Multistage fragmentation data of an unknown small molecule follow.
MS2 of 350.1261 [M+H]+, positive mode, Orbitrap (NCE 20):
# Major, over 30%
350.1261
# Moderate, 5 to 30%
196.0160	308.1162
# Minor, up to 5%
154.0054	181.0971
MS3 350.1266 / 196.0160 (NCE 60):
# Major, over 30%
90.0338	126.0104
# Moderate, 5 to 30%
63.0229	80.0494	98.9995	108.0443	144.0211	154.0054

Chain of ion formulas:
C17H21ClN3O3+, minus C8H14N2O gives C9H7ClNO2+
- Chemical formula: C17H20ClN3O3
- What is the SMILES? CC(=O)Nc1ccc(C(=O)N2CCC3(CC2)CNC(=O)C3)cc1Cl
